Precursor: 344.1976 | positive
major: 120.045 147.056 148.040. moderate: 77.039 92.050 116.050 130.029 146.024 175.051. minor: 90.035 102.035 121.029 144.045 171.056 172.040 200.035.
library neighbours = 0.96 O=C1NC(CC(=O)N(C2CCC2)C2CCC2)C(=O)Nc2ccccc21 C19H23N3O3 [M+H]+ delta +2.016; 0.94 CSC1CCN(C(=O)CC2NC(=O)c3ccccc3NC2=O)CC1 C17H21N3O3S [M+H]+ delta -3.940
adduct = [M+H]+
candidate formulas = C16H26FN3O4 (-1.2 ppm), C19H25N3O3 (+2.1 ppm), C17H30NO4P (-2.7 ppm), C9H26FN9O2S (-3.2 ppm), C17H22FN7 (-5.1 ppm); 40 CHNOPSFCl formulas within 10 ppm
formula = C19H25N3O3
fragments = 175.051 C9H7N2O2+; 148.040 C8H6NO2+; 147.056 C8H7N2O+; 146.024 C8H4NO2+; 130.029 C8H4NO+; 120.045 C7H6NO+; 92.050 C6H6N+; 77.039 C6H5+
diagnostic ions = 77.039 = phenyl
rdbe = 9
groups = amide, lactam, benzene ring
smiles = CCC(CC)N(C(=O)CC1NC(=O)c2ccccc2NC1=O)C1CC1
instrument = Bruker timsTOF Pro 2
collision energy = 60 eV
ccs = 182.6
